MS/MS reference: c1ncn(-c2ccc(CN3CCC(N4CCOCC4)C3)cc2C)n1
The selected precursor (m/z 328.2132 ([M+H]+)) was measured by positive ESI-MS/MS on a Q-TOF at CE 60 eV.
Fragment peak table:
* 89.039[2] "C7H5+"
* 90.047[3] "C7H6+"
* 91.055[60] "C7H7+"
* 92.050[3] "C6H6N+"
* 102.035[2]
* 116.050[10] "C8H6N+"
* 117.058[57] "C8H7N+"
* 118.065[100] "C8H8N+"
* 128.062[2] "C10H8+"
* 145.077[13]
* 172.087[8] "C10H10N3+"
